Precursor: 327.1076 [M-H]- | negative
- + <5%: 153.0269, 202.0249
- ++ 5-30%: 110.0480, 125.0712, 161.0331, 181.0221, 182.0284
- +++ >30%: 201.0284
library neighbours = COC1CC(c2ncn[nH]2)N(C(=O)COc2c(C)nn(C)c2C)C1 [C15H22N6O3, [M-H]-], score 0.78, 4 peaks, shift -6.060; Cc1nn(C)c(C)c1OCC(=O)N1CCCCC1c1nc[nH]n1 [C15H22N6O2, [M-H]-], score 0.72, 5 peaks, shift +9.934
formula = C14H15F3N4O2
precursor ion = C14H14F3N4O2-
fragments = 201.0284 C8H4F3N2O-; 181.0221 C8H3F2N2O-; 161.0331 C6H4F3N2-; 125.0712 C6H9N2O-; 110.0480 C5H6N2O-
name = N-[4-(trifluoromethyl)pyridin-2-yl]-2-[(1,3,5-trimethyl-1H-pyrazol-4-yl)oxy]acetamide
smiles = Cc1nn(C)c(C)c1OCC(=O)Nc1cc(C(F)(F)F)ccn1
instrument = Bruker timsTOF Pro 2
collision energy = 40 eV
ccs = 173.7
